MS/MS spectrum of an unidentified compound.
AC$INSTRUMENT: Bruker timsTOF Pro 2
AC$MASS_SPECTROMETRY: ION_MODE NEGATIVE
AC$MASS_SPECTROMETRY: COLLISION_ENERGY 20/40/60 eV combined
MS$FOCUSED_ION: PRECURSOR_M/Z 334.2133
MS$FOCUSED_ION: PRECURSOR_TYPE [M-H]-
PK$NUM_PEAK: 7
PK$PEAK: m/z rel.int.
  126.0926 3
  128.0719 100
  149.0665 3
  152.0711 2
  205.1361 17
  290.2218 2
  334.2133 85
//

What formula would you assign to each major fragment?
205.1361 C12H17N2O-, 128.0719 C6H10NO2-
Elemental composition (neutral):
C18H29N3O3
Total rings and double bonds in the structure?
6
Structure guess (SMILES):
Cc1nn(CC(C)C)c(C)c1CCC(=O)N1CCCCC1C(=O)O
Which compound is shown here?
(2R)-1-{3-[3,5-dimethyl-1-(2-methylpropyl)-1H-pyrazol-4-yl]propanoyl}piperidine-2-carboxylic acid
